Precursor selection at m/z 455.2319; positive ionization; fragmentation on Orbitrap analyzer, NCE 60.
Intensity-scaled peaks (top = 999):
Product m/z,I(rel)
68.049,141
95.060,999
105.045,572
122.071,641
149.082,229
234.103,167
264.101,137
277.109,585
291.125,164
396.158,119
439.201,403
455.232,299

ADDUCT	[M+H]+
NEUTRAL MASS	454.2230
PRECURSOR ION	C25H27N8O+
FRAGMENTS	439.201 C24H23N8O+, 396.158 C22H18N7O+, 291.125 C17H15N4O+, 277.109 C16H13N4O+, 149.082 C7H9N4+
FORMULA	C25H26N8O
RDBE	17
GROUPS	amide, benzene ring, pyridine, imidazole, pyrazole
SMILES	CCc1cc(C(N)=O)ccc1-n1nc(C(C)C)c2c(-n3cnc(-c4cnn(C)c4)c3)ccnc21
